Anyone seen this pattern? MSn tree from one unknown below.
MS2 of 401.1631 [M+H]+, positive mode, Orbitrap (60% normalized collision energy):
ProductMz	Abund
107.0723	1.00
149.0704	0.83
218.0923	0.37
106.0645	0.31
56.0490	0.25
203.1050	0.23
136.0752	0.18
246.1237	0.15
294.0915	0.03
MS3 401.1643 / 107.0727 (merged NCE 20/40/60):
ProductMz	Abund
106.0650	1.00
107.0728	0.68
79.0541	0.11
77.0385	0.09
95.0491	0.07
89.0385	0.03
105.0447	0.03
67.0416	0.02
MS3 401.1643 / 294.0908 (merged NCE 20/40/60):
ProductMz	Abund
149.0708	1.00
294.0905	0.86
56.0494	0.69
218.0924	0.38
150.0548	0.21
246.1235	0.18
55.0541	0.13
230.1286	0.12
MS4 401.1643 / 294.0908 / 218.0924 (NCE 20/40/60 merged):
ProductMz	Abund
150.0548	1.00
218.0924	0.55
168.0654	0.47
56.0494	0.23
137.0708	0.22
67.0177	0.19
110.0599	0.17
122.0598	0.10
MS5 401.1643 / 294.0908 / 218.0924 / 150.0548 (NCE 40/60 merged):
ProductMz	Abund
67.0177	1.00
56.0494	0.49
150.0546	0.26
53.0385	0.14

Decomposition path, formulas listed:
C20H25N4O3S+, minus C13H16N3O3S gives C7H9N+
C20H25N4O3S+, minus C7H9N gives C13H16N3O3S+
Formula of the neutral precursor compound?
C20H24N4O3S
State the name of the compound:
4-(3-cyclobutyl-1,2,4-oxadiazol-5-yl)-1,2,5-trimethyl-N-(4-methylphenyl)-1H-pyrrole-3-sulfonamide
Structural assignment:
Cc1ccc(NS(=O)(=O)c2c(-c3nc(C4CCC4)no3)c(C)n(C)c2C)cc1
